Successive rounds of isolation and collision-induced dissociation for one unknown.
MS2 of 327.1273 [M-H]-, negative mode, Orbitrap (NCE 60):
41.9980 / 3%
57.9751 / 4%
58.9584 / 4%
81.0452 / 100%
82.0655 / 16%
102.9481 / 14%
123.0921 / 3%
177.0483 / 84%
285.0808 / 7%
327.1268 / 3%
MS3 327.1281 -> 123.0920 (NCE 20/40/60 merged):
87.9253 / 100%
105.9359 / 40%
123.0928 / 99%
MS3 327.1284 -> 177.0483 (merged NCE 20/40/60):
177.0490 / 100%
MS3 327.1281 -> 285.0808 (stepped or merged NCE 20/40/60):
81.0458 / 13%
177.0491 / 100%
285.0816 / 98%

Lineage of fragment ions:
C17H19N4OS- -(C10H8N2OS)-> C7H11N2-
C17H19N4OS- -(C8H10N2O)-> C9H9N2S-
C17H19N4OS- -(C3H6)-> C14H13N4OS-
Neutral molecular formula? C17H20N4OS. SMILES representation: Cc1cc(C(=O)Nc2nc3c(C)ccc(C)c3s2)n(C(C)C)n1.
